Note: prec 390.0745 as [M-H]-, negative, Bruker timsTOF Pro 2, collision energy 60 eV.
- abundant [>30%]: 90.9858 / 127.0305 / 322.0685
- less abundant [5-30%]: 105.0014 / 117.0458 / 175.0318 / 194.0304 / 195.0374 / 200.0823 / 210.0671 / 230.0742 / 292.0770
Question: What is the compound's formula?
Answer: C15H16F3N3O4S
Question: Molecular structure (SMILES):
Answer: C1(C)CN(C(=O)c2ccc3[nH]c(=O)n(CC(F)(F)F)c3c2)CCS1(=O)=O
